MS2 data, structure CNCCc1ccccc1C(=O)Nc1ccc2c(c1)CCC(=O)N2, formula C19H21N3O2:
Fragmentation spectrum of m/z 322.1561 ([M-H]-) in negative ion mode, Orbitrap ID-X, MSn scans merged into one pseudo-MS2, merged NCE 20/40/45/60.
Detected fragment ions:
41.9984	7
157.0407	6
159.0564	5
161.0718	12
172.0279	2
185.0355	6
187.0510	100
279.1135	25
322.1559	70
